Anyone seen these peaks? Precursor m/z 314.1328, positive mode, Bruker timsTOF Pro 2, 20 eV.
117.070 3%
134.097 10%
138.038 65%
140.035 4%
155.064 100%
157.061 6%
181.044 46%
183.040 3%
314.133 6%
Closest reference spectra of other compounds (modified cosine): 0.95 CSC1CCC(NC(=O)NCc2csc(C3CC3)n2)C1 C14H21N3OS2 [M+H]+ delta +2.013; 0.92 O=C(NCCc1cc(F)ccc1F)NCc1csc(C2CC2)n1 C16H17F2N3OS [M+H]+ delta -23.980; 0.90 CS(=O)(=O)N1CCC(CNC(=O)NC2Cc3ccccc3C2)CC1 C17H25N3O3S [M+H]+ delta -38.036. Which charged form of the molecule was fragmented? [M+H]+. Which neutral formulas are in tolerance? C14H20FN3O2S (-1.6 ppm), C17H19N3OS (+2.0 ppm), C9H18ClF2N7O (+8.2 ppm), C17H16FN3O2 (+9.2 ppm); 36 CHNOPSFCl formulas within 10 ppm. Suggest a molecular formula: C17H19N3OS. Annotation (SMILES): O=C(NCc1nc(C2CC2)cs1)NC1Cc2ccccc2C1.
